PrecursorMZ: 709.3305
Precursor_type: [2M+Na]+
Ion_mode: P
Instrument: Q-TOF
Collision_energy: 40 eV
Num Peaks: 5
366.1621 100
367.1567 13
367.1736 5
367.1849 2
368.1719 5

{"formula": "C19H25N3OS", "fragments": "366.1621 C19H25N3NaOS+"}
